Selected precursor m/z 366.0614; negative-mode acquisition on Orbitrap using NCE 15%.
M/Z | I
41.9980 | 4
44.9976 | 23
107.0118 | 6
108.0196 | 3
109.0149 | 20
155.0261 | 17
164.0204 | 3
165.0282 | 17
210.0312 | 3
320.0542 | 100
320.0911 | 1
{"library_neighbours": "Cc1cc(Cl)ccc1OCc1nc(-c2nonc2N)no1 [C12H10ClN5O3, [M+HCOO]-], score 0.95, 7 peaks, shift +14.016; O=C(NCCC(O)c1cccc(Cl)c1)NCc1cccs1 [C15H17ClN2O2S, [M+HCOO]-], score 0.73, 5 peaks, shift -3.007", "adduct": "[M+HCOO]-", "candidate_formulas": "C13H12ClN5O3 (+1.0 ppm), C10H21ClFNO3S2 (-1.1 ppm), C9H17ClFNO8 (+1.6 ppm), C13H20ClNO2S2 (+2.5 ppm), C10H19Cl2F2N3S (-4.0 ppm); 37 CHNOPSFCl formulas within 5 ppm", "formula": "C13H12ClN5O3", "fragments": "320.0542 C13H11ClN5O3-", "neutral_losses": "CH2O2 (formic acid from the adduct) to 320.0542", "smiles": "Cc1cc(OCc2nc(-c3nonc3N)no2)cc(C)c1Cl"}
